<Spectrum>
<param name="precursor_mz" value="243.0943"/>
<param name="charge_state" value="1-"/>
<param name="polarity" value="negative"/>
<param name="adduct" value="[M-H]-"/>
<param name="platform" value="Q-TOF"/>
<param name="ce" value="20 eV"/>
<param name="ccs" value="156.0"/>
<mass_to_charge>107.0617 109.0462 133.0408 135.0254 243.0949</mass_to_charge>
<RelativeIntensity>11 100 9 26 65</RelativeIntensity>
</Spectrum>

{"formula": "C14H13FN2O", "smiles": "Cc1ccncc1NC(=O)Cc1ccc(F)cc1"}
